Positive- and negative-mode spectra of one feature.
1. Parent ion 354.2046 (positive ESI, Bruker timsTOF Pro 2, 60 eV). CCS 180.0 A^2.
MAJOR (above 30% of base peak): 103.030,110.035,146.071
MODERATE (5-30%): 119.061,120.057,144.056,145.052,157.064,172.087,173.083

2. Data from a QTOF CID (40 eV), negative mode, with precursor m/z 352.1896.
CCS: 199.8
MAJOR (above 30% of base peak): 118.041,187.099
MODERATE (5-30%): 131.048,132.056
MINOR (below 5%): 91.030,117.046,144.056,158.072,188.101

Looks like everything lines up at 353.1973 from 354.2046 as [M+H]+; 353.1969 from 352.1896 as [M-H]- neutral.
1. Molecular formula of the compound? C18H23N7O
2. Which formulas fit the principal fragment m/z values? from the [M-H]- precursor, 187.099 C10H11N4-; 144.056 C8H6N3-; 132.056 C7H6N3-; 118.041 C6H4N3-
3. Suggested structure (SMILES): N#Cc1ccc(N2CCN(C(=O)Nc3cnn(CC(C)C)c3)CC2)nc1
